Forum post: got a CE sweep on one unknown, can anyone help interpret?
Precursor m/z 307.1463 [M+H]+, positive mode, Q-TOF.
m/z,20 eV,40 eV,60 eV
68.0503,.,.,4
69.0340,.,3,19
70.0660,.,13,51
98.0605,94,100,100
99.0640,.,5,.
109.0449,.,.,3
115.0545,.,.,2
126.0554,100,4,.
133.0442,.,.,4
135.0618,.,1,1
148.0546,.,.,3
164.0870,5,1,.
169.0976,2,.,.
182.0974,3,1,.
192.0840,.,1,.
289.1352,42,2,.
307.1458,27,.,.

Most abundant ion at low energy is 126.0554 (C6H8NO2+); at high energy it is 98.0605 (C5H8NO+).
What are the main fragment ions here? 289.1352 C16H18FN2O2+, 126.0554 C6H8NO2+, 98.0605 C5H8NO+, 70.0660 C4H8N+, 69.0340 C4H5O+. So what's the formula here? C16H19FN2O3. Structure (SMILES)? C(=O)(CN1CCCC1=O)N1CCOC(c2ccc(F)cc2)C1.
